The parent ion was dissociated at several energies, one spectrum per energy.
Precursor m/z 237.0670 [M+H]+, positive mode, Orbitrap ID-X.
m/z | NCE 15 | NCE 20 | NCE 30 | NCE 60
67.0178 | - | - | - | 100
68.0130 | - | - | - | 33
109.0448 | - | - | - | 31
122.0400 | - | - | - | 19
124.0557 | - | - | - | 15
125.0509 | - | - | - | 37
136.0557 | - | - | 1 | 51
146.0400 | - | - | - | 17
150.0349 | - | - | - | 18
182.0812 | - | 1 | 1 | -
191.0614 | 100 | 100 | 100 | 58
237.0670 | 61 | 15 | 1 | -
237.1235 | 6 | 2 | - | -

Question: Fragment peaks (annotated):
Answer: 191.0614 C10H8FN2O+, 109.0448 C7H6F+, 68.0130 C3H2NO+
Question: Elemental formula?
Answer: C11H9FN2O3
Question: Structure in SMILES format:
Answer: O=C(O)Cc1cc(=O)n(-c2ccc(F)cc2)[nH]1
